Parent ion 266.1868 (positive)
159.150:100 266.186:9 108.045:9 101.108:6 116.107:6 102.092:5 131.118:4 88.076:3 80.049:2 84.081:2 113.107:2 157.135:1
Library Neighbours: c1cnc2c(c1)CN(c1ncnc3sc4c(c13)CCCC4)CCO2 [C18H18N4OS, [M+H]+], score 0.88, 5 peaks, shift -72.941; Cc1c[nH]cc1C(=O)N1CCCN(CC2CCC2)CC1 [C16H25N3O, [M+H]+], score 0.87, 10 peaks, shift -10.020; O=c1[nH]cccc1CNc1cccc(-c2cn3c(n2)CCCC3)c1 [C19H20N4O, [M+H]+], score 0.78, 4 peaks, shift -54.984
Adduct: [M+H]+
Neutral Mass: 265.1790
Formula: C14H23N3O2
Fragments: 159.150 C8H19N2O+; 131.118 C6H15N2O+; 116.107 C6H14NO+; 108.045 C6H6NO+; 102.092 C5H12NO+; 101.108 C5H13N2+; 88.076 C4H10NO+
Rdbe: 5
Name: 2-[4-(3-methyl-1H-pyrrole-2-carbonyl)-1,4-diazepan-1-yl]propan-1-ol
Smiles: Cc1cc[nH]c1C(=O)N1CCCN(C(C)CO)CC1
Instrument: Bruker timsTOF Pro 2
Collision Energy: 20/40/60 eV combined
Ccs: 159.1
